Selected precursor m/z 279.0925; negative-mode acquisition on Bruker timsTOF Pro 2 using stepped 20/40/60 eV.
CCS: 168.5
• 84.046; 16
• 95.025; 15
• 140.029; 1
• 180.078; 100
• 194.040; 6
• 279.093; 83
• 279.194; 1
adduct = [M-H]-
candidate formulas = C12H16N4O2S (+1.4 ppm), C10H18FN2O4P (+3.4 ppm), C9H14F2N4O4 (+5.2 ppm), C13H17N2O3P (+7.5 ppm), C9H18Cl2N6 (+9.9 ppm); 28 CHNOPSFCl formulas within 10 ppm
formula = C12H16N4O2S
precursor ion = C12H15N4O2S-
fragments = 194.040 C8H8N3OS-; 95.025 C4H3N2O-; 84.046 C4H6NO-
smiles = O=C(CCN1CCCC1=O)Nc1nc(C2CC2)ns1
